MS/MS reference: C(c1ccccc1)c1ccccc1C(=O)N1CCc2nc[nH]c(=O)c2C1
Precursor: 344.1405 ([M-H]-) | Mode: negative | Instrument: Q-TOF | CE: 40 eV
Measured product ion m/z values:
30-100%: 121.041. 5-30%: 192.081, 210.093. 0-5%: 344.138.
Ion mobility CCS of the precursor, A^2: 181.7
